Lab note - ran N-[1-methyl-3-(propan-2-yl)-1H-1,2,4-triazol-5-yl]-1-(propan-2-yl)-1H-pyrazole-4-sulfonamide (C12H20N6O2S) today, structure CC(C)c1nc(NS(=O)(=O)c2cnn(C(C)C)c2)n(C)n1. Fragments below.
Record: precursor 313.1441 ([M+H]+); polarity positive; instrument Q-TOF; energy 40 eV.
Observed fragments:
• 139.0983[100] C6H11N4+
• 140.1058[70]
• 130.9912[36] C3H3N2O2S+
• 125.0824[19] C5H9N4+
• 173.0385[8] C6H9N2O2S+
• 112.0871[8] C5H10N3+
• 203.0598[6] C6H11N4O2S+
• 97.0760[5] C5H9N2+
CCS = 177.3
